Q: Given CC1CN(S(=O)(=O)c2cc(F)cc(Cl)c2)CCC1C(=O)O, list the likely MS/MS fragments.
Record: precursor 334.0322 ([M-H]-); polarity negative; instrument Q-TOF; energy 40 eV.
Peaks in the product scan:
m/z | Abund
---: | ---:
128.991 | 100
144.000 | 11
162.060 | 2
191.946 | 11
192.953 | 93
207.960 | 4
207.964 | 18
207.969 | 3
226.083 | 3
CCS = 181.0
